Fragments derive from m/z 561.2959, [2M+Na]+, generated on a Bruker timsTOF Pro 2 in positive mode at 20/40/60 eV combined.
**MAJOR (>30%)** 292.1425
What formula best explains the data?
C16H19N3O
